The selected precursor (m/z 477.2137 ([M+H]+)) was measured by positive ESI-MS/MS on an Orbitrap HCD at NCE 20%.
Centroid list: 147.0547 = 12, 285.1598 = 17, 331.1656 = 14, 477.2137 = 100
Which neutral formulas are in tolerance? C17H30FN8O5P (+0.7 ppm), C26H28N4O5 (+1.0 ppm), C28H38Cl2S (-1.5 ppm), C25H39Cl2FOS (-3.9 ppm); 117 CHNOPSFCl formulas within 5 ppm. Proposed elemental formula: C26H28N4O5. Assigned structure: COC(=O)C(CC1(O)c2ccccc2N2C(=O)C(CC(C)C)NC21)n1cnc2ccccc2c1=O.
